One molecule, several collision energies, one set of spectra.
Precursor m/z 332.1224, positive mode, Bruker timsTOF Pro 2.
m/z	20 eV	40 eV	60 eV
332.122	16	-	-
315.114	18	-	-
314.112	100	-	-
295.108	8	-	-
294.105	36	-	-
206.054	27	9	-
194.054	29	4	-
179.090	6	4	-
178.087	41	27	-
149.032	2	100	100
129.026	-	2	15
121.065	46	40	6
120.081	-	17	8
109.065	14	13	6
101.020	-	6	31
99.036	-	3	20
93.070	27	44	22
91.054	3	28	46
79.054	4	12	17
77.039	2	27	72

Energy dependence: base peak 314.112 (C14H15F3N3O2+) at low CE -> 149.032 (C5H4F3N2+) at high CE.
1. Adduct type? [M+H]+
2. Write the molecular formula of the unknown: C14H16F3N3O3
3. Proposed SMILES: O=C(O)C1CC12CCN(C(=O)Cn1ccc(C(F)(F)F)n1)CC2
4. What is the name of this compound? 6-{2-[3-(trifluoromethyl)-1H-pyrazol-1-yl]acetyl}-6-azaspiro[2.5]octane-1-carboxylic acid
